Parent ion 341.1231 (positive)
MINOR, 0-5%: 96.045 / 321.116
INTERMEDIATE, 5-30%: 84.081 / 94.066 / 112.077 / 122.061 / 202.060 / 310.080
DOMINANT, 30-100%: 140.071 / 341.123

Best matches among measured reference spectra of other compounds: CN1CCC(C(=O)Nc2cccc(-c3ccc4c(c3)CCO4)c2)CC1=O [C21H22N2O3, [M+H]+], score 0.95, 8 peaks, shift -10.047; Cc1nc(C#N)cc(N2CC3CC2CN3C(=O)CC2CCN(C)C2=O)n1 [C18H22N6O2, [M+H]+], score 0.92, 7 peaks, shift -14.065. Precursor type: [M+H]+. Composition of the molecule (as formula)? C15H15F3N4O2. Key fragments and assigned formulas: 202.060 C8H7F3N3+, 140.071 C7H10NO2+, 112.077 C6H10NO+. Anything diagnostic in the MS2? 84.081 = tetrahydropyridinium (piperidine type). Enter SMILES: c1c(NC(=O)C2CCN(C)C(=O)C2)cc(C(F)(F)F)c2cn[nH]c12. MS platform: Bruker timsTOF Pro 2. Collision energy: stepped 20/40/60 eV. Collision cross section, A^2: 181.4.
